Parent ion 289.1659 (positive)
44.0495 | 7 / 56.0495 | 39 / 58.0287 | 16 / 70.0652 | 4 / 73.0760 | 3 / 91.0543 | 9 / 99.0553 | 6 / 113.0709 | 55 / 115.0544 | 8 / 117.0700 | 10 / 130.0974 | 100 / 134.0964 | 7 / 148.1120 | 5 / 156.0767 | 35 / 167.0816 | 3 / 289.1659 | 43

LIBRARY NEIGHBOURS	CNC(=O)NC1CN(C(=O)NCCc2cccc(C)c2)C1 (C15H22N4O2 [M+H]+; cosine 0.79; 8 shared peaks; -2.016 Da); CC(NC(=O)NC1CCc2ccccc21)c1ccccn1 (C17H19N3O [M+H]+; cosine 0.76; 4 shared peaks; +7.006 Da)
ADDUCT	[M+H]+
FORMULA	C15H20N4O2
NAME	3-[(methylcarbamoyl)amino]-N-[(1R,2S)-2-phenylcyclopropyl]azetidine-1-carboxamide
SMILES	CNC(=O)NC1CN(C(=O)NC2CC2c2ccccc2)C1
INSTRUMENT	Orbitrap ID-X, MSn scans merged into one pseudo-MS2
COLLISION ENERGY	NCE 15/20/30/40/60 merged
